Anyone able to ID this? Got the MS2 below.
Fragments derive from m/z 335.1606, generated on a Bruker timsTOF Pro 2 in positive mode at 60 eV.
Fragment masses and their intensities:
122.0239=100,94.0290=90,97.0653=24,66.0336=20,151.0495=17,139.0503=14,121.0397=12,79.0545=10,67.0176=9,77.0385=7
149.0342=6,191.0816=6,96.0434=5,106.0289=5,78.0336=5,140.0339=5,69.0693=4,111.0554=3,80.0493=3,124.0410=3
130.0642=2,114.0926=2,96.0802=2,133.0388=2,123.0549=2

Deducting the [M+H]+ adduct from the precursor gives 335.1606 - 1.0073 = 334.1533 Da.
Taking C17H22N2O5 from the 48 candidates at 10 ppm (+1.4 ppm error, RDBE 8).
How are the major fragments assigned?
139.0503 C6H7N2O2+, loss of C11H16O3
122.0239 C6H4NO2+, loss of C11H19NO3
121.0397 C6H5N2O+, loss of C11H18O4
97.0653 C6H9O+, loss of C11H14N2O4
94.0290 C5H4NO+, loss of C12H19NO4
79.0545 C6H7+, loss of C11H16N2O5
77.0385 C6H5+, loss of C11H18N2O5
67.0176 C4H3O+, loss of C13H20N2O4
66.0336 C4H4N+, loss of C13H19NO5
Spectrum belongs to 2-[(2-cyclobutoxypyridin-4-yl)formamido]-2-(oxan-3-yl)acetic acid (C17H22N2O5); structure given as O=C(NC(C(=O)O)C1CCCOC1)c1ccnc(OC2CCC2)c1.
